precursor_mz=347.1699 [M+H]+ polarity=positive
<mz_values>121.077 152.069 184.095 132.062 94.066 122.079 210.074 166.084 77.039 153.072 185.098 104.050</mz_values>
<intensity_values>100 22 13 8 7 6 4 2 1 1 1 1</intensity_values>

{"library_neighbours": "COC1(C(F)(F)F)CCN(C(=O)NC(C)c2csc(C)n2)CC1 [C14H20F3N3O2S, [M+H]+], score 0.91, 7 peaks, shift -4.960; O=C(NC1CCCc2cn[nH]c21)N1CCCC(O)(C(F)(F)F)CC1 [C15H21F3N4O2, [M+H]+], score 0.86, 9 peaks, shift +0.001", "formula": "C15H21F3N4O2", "smiles": "COC1(C(F)(F)F)CCN(C(=O)NC2CCCc3cn[nH]c32)CC1", "instrument": "Bruker timsTOF Pro 2", "collision_energy": "40 eV", "ccs": "178.7"}
